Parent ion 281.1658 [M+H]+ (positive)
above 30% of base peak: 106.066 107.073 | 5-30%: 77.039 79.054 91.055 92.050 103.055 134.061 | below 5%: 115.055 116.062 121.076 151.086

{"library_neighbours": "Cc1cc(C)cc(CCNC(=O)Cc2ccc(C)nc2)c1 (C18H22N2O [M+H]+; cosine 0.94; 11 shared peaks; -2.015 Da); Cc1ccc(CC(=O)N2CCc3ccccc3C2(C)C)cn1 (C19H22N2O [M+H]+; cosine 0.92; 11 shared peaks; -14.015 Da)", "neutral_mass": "280.1576", "candidate_formulas": "C16H25O2P (-2.5 ppm), C17H25ClO (-3.1 ppm), C18H20N2O (+3.4 ppm), C13H20F4N2 (+8.1 ppm); 14 CHNOPSFCl formulas within 10 ppm", "formula": "C18H20N2O", "precursor_ion": "C18H21N2O+", "fragments": "134.061 C8H8NO+; 107.073 C7H9N+; 106.066 C7H8N+; 92.050 C6H6N+; 77.039 C6H5+", "groups": "amide, benzene ring, pyridine", "smiles": "Cc1ccc(CC(=O)NCC2(c3ccccc3)CC2)cn1", "name": "2-(6-methylpyridin-3-yl)-N-[(1-phenylcyclopropyl)methyl]acetamide", "instrument": "Bruker timsTOF Pro 2", "collision_energy": "60 eV", "ccs": "169.1"}
